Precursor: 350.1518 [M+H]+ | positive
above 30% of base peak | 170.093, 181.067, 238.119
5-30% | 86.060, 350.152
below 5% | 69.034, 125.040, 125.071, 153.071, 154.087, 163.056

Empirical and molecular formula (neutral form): C17H20FN3O4. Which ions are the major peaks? 181.067 C10H10FO2+, 170.093 C7H12N3O2+, 154.087 C8H12NO2+, 86.060 C4H8NO+. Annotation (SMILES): Cc1noc(C2CC(O)CN2C(=O)CCCOc2ccc(F)cc2)n1. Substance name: 4-(4-fluorophenoxy)-1-[(2R,4R)-4-hydroxy-2-(3-methyl-1,2,4-oxadiazol-5-yl)pyrrolidin-1-yl]butan-1-one. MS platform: Bruker timsTOF Pro 2. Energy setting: 20 eV. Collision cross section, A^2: 182.0.
